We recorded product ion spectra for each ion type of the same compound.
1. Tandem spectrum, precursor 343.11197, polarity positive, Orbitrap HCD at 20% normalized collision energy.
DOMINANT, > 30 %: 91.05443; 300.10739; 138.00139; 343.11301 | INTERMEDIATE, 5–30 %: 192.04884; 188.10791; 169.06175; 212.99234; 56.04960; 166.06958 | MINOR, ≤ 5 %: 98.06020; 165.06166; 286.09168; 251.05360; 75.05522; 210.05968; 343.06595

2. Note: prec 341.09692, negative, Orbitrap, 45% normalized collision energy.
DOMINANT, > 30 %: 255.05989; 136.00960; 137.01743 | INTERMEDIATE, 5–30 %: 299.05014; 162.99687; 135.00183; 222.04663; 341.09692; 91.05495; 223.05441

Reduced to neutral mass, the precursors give 342.1047 from 343.11197 as [M+H]+, 342.1042 from 341.09692 as [M-H]-.
Formula: C18H18N2O3S
Fragments: from the [M+H]+ precursor, 300.10739 C17H18NO2S+, 192.04884 C10H10NOS+, 188.10791 C12H14NO+, 138.00139 C6H4NOS+, 91.05443 C7H7+
Smiles: CC1=C(C(=O)OCc2ccccc2)C(c2ccsc2)NC(=O)N1C
